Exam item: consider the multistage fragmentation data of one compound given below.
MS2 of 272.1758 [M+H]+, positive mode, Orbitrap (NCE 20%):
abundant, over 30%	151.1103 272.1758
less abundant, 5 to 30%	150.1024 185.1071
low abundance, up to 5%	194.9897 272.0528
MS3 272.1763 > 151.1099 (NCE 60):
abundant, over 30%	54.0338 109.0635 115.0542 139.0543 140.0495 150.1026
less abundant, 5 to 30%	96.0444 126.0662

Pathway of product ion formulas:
C16H22N3O+ -(C8H9O)-> C8H13N3+
formula: C16H21N3O
smiles: Cc1nn(-c2ccccc2)c(C)c1CC(=O)NC(C)C
